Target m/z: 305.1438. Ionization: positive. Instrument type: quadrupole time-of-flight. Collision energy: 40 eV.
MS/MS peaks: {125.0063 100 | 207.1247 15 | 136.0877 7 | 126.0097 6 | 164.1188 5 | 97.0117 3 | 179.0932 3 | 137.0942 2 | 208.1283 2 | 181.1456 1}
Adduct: [M+H]+
Formula: C15H20N4OS
Smiles: c1(C)ccc(C(=O)N2CCC(c3nncn3CC)CC2)s1
